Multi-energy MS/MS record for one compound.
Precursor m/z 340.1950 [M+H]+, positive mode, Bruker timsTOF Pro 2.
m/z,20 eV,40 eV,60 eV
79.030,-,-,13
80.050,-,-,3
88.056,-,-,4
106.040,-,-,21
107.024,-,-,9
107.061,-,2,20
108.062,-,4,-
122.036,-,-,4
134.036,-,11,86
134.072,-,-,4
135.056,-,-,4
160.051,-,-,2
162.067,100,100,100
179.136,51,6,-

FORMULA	C16H23F2N5O
SMILES	CCC1CN(C(=O)Nc2cnc(C3CC3)nc2)CCN1CC(F)F
